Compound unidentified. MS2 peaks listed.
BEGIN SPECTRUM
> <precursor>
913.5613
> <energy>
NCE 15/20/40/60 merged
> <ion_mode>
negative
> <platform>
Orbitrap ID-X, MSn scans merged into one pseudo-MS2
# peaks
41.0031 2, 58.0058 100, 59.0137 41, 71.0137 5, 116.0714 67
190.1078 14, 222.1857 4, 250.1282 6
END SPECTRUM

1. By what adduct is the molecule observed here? [M+HCOO]-
2. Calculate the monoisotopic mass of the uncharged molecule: 868.5660
3. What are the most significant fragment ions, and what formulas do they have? 190.1078 C8H16NO4-, 116.0714 C5H10NO2-, 71.0137 C3H3O2-, 59.0137 C2H3O2-
4. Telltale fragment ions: 59.0137 = acetate or sugar cross-ring ion
5. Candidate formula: C46H80N2O13
6. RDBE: 8
7. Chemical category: Organic oxygen compounds > Organooxygen compounds > Carbohydrates and carbohydrate conjugates
8. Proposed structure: CCC1OC(=O)CC(O)C(C)C(OC2OC(C)C(O)C(N(C)C)C2O)C(CCN2CC(C)CC(C)C2)CC(C)C(=O)C=CC(C)=CC1COC1OC(C)C(O)C(OC)C1OC
9. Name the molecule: Tilmicosin
